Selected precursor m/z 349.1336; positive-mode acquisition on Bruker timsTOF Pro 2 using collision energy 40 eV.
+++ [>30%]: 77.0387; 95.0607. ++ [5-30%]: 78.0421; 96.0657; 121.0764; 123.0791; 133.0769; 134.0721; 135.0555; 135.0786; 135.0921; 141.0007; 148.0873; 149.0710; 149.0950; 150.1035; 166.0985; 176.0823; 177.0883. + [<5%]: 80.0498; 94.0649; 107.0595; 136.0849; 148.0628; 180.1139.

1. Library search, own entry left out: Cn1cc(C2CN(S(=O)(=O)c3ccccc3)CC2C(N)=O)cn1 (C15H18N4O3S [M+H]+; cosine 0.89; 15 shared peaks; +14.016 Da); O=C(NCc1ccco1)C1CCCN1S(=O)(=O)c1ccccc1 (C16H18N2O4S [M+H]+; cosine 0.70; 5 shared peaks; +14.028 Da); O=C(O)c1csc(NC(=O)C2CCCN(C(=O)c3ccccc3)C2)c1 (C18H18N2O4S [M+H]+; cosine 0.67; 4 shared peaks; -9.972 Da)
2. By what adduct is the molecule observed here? [M+H]+
3. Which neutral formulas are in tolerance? C11H23F3N4OS2 (-0.6 ppm), C16H26ClO4P (+1.7 ppm), C16H20N4O3S (+2.0 ppm), C11H24ClF2N4O2P (-8.7 ppm), C14H19F3N4OS (+9.1 ppm); 88 CHNOPSFCl formulas within 10 ppm
4. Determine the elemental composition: C16H20N4O3S
5. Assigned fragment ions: 149.0710 C8H9N2O+; 148.0873 C8H10N3+; 141.0007 C6H5O2S+; 95.0607 C5H7N2+; 77.0387 C6H5+
6. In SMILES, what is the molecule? CNC(=O)C1CN(S(=O)(=O)c2ccccc2)CC1c1cnn(C)c1
